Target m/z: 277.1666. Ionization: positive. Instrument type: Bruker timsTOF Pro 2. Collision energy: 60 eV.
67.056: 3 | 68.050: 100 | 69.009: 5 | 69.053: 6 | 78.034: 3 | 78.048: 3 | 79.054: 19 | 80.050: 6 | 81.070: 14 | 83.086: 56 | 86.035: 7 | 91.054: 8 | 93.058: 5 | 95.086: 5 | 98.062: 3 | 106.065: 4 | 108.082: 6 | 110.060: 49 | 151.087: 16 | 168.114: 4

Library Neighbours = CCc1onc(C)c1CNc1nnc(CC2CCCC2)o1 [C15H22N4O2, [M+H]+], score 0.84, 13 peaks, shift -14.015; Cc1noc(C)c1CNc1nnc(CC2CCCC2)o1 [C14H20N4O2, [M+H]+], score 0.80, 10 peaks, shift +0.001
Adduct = [M+H]+
Formula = C14H20N4O2
Precursor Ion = C14H21N4O2+
Fragments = 110.060 C6H8NO+, 83.086 C6H11+, 68.050 C4H6N+
Smiles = Cc1onc(C)c1CNc1nnc(C2CCCCC2)o1
Name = 5-cyclohexyl-N-[(3,5-dimethyl-1,2-oxazol-4-yl)methyl]-1,3,4-oxadiazol-2-amine
